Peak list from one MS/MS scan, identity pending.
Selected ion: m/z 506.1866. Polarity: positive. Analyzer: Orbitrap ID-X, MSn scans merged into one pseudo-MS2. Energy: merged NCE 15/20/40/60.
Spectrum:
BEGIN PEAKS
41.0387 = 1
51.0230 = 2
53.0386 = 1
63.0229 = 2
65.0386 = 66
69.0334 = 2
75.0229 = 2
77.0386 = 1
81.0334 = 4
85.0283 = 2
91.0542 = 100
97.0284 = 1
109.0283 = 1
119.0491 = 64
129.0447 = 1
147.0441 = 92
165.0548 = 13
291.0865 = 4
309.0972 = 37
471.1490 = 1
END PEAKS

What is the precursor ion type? [M+NH4]+
What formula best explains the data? C21H28O13
Candidate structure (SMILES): O=C(C=Cc1ccc(O)cc1)OCC1OC(O)C(OC2OC(CO)C(O)C(O)C2O)C(O)C1O
